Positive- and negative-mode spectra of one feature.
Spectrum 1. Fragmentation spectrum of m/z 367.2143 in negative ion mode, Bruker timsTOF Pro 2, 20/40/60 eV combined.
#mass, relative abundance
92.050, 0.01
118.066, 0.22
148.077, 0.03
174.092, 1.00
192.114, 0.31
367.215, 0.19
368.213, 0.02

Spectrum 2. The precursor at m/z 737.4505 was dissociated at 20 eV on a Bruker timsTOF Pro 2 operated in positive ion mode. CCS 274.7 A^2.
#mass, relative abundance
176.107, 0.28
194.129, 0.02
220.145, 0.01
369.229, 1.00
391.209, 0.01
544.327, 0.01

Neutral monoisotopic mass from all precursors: 368.2216 from 367.2143 as [M-H]-, 368.2216 from 737.4505 as [2M+H]+.
{"formula": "C21H28N4O2", "fragments": "from the [M-H]- precursor, 192.114 C10H14N3O-, 174.092 C11H12NO-, 148.077 C9H10NO-, 118.066 C8H8N-", "smiles": "c1ccn(C2CCN(C(=O)NC(C)c3ccc(NC(=O)CC)cc3)CC2)c1"}
